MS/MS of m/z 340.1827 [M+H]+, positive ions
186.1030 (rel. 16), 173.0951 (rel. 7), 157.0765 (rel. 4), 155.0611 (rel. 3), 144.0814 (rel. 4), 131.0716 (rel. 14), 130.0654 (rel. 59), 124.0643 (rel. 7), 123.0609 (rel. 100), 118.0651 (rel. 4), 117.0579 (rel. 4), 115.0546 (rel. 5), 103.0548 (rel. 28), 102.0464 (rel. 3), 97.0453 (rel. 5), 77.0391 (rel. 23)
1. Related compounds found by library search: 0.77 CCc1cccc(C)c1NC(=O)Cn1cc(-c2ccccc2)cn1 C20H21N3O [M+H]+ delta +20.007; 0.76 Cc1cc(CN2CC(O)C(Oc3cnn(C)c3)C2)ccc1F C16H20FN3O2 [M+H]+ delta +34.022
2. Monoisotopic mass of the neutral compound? 339.1747
3. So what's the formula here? C20H22FN3O
4. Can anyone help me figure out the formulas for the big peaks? 186.1030 C11H12N3+; 123.0609 C8H8F+; 103.0548 C8H7+; 97.0453 C6H6F+; 77.0391 C6H5+
5. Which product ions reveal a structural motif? 77.0391 = phenyl
6. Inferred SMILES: Cc1cccc(CNc2cc(-c3ccccc3C)nn2CCO)c1F
7. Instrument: Bruker timsTOF Pro 2
8. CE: 60 eV
9. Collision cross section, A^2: 186.2
